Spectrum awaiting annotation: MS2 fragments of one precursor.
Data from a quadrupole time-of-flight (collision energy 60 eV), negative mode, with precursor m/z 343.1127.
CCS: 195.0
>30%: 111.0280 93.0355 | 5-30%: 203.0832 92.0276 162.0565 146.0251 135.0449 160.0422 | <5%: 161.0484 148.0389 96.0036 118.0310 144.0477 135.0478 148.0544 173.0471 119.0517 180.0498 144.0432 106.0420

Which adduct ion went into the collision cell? [M-H]-. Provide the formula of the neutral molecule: C18H20N2O3S. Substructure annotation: amide, phenol, benzene ring, piperazine, thiophene. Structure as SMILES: CCc1ccc(C(=O)N2CCN(C(=O)c3cccc(O)c3)CC2)s1.
